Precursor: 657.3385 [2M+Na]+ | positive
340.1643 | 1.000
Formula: C17H23N3O3
Precursor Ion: C34H46N6NaO6+
Fragments: 340.1643 C17H23N3NaO3+
Instrument: Bruker timsTOF Pro 2
Collision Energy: 20 eV
Ccs: 258.4
